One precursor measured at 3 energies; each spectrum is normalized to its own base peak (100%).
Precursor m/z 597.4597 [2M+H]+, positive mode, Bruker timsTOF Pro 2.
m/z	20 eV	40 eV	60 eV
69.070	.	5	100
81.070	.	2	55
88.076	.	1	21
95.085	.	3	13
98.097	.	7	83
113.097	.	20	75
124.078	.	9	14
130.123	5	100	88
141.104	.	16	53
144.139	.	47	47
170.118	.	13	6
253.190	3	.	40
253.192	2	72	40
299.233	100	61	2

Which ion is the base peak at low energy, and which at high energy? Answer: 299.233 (C16H31N2O3+) and 69.070 (C5H9+), respectively.
Q: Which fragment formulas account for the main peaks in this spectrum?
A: 299.233 C16H31N2O3+; 253.192 C14H25N2O2+; 170.118 C9H16NO2+; 144.139 C8H18NO+; 141.104 C7H13N2O+; 130.123 C7H16NO+; 124.078 C7H10NO+; 113.097 C7H13O+
Q: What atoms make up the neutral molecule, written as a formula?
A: C16H30N2O3
Q: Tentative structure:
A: CCOC1CC(CCNC(=O)NC2CC(C)OC(C)C2)C1
Q: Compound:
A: 1-(2,6-dimethyloxan-4-yl)-3-[2-(3-ethoxycyclobutyl)ethyl]urea
